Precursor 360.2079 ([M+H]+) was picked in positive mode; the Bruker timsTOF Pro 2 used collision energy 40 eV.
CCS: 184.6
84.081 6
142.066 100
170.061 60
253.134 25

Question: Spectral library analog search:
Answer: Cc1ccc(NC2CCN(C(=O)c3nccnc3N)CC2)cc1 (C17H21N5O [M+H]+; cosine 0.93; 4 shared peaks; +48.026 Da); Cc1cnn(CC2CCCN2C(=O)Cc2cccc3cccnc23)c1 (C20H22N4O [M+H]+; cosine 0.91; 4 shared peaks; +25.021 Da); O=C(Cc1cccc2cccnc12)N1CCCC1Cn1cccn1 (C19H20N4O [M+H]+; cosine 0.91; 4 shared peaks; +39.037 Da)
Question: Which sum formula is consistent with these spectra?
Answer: C23H25N3O
Question: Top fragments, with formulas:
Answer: 253.134 C16H17N2O+, 170.061 C11H8NO+, 142.066 C10H8N+, 84.081 C5H10N+
Question: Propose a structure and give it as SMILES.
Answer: CN(CC1CCCN1C(=O)Cc1cccc2cccnc12)c1ccccc1
